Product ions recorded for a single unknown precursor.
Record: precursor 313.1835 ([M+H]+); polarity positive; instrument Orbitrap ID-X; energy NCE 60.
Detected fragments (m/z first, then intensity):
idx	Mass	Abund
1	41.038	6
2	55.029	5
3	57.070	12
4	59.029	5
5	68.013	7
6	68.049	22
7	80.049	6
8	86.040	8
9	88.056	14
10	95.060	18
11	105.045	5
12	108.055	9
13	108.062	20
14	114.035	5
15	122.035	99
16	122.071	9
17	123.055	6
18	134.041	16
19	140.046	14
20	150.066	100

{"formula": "C15H22F2N4O", "smiles": "CCC(C)n1ncc(NC(=O)N2CCC(F)(F)C2)c1C1CC1", "name": "N-[1-(butan-2-yl)-5-cyclopropyl-1H-pyrazol-4-yl]-3,3-difluoropyrrolidine-1-carboxamide"}
